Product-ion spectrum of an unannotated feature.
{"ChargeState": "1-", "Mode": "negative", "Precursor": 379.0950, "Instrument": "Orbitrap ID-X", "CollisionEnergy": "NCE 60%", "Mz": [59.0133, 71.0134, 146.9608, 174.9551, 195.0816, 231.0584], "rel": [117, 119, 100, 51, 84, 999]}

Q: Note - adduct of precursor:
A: [M-H]-
Q: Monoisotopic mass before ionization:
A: 380.1027
Q: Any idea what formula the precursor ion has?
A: C19H20ClO6-
Q: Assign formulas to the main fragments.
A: 231.0584 C14H12ClO-; 71.0134 C3H3O2-; 59.0133 C2H3O2-
Q: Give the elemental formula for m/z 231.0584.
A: C14H12ClO-
Q: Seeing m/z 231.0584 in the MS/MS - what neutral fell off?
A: C5H8O5
Q: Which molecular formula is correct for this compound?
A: C19H21ClO6
Q: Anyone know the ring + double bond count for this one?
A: 9
Q: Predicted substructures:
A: phenol; alcohol; benzene ring; aryl chloride
Q: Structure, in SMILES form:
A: OCC1OC(c2ccc(Cl)c(Cc3ccc(O)cc3)c2)C(O)C(O)C1O
